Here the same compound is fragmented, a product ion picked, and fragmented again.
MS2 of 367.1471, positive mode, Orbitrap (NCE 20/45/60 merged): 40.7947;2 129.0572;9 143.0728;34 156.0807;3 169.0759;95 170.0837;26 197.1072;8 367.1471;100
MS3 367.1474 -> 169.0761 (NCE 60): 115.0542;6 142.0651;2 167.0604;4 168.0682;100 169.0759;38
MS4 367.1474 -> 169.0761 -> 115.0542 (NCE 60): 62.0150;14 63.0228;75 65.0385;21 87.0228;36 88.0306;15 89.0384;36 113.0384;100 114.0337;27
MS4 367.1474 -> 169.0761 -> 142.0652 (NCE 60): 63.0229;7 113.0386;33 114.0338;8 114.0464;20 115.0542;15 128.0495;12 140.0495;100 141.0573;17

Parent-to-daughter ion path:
C21H23N2O2S+ -(C10H14O2S)-> C11H9N2+ -(C2H2N2)-> C9H7+
C21H23N2O2S+ -(C10H14O2S)-> C11H9N2+ -(CHN)-> C10H8N+
Adduct: [M+H]+
Formula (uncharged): C21H22N2O2S
Structure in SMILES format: Cc1ccc(S(=O)(=O)c2cnc3ccccc3c2N2CCCC2)cc1C
